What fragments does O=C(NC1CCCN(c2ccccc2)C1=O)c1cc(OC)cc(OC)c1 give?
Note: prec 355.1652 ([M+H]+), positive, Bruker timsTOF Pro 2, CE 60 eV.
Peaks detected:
# above 30% of base peak
77.039 122.037 137.060
# 5-30%
79.018 79.054 92.026 94.042 107.013 107.049 109.065 146.097 165.055
# below 5%
104.050 106.066 144.081
